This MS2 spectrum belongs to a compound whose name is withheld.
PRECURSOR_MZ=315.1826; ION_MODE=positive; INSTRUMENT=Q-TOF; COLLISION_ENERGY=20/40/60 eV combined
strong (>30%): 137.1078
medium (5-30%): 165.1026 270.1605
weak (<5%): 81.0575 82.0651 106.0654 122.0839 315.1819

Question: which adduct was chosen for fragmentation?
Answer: [M+H]+
Question: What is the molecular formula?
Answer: C17H22N4O2
Question: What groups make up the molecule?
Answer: amide, benzene ring, pyrazole
Question: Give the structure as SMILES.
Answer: Cc1nn(C)c(C)c1C(C)C(=O)NC(C(N)=O)c1ccccc1
Question: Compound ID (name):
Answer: N-[carbamoyl(phenyl)methyl]-2-(1,3,5-trimethyl-1H-pyrazol-4-yl)propanamide
